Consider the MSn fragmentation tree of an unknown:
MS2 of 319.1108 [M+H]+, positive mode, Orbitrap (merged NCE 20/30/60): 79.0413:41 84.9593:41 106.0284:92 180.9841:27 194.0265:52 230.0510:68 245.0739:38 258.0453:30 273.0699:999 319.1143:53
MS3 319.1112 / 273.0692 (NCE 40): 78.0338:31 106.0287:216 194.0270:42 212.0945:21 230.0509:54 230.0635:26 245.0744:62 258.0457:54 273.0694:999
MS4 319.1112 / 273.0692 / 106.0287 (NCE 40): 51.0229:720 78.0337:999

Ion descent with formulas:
C16H19N2O3S+, minus C2H6O gives C14H13N2O2S+, minus C8H9NOS gives C6H4NO+
{"formula": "C16H18N2O3S", "smiles": "CCOC(=O)c1c(NC(=O)c2cccnc2)sc(C)c1CC", "name": "GNF-Pf-1575"}
